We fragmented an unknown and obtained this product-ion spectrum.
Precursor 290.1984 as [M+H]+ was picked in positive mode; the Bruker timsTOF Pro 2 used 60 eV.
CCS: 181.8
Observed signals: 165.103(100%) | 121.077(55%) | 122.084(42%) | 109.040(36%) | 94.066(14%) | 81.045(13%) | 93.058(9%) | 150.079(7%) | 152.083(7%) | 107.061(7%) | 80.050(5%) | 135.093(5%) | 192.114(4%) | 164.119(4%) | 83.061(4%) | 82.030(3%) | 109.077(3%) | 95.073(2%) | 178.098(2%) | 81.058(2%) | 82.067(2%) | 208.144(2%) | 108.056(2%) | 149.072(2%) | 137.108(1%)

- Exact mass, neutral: 289.1903
- Give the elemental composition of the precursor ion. C15H24N5O+
- For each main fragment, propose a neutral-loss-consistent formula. 165.103 C9H13N2O+; 122.084 C7H10N2+; 121.077 C7H9N2+; 109.040 C5H5N2O+; 94.066 C6H8N+
- Annotate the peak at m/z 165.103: C9H13N2O+
- What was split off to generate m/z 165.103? C6H11N3
- What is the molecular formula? C15H23N5O
- What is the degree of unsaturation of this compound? 7
- Functional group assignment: amide, pyrazole
- Compound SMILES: Cc1cnn(CCNC(=O)c2cc(C(C)(C)C)nn2C)c1
